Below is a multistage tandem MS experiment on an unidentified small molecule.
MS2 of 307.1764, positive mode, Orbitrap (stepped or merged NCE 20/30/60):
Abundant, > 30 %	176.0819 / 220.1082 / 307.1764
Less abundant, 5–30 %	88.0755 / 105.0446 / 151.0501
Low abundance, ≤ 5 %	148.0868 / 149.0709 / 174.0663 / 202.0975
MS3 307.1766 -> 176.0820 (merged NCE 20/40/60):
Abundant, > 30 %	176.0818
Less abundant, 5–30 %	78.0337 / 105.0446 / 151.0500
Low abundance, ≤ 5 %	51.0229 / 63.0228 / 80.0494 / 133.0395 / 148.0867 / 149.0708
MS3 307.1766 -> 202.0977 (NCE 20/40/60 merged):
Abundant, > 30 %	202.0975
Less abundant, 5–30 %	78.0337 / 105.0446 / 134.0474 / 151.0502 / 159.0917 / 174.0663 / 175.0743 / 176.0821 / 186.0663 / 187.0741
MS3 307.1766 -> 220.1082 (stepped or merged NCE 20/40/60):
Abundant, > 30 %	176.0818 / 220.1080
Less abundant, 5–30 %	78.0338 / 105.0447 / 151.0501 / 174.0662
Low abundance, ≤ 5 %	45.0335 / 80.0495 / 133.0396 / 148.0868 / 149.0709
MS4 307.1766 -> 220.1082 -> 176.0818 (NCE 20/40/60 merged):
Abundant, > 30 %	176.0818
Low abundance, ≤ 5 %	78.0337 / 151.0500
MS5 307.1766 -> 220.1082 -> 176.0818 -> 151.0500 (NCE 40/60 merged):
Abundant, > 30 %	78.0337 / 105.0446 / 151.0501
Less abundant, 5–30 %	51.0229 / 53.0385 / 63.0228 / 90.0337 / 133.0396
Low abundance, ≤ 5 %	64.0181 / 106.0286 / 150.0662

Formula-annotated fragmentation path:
C15H23N4O3+ -(C6H13NO2)-> C9H10N3O+
C15H23N4O3+ -(C4H11NO2)-> C11H12N3O+
C15H23N4O3+ -(C4H9NO)-> C11H14N3O2+ -(C2H4O)-> C9H10N3O+
Question: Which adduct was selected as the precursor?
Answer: [M+H]+
Question: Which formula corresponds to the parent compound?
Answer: C15H22N4O3
Question: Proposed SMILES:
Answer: Cc1nc(N2CCOCC2)ccc1NC(=O)N1CC(CO)C1
